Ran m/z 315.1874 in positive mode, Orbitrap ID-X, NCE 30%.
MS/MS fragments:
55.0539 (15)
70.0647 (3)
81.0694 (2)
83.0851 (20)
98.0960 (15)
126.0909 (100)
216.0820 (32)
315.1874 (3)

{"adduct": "[M+H]+", "formula": "C19H23FN2O", "groups": "amide; benzene ring; aryl fluoride", "smiles": "CCn1cc(-c2ccc(F)cc2)cc1C(=O)N1CCCCCC1", "name": "1-[1-ETHYL-4-(4-FLUOROPHENYL)-1H-PYRROLE-2-CARBONYL]AZEPANE"}
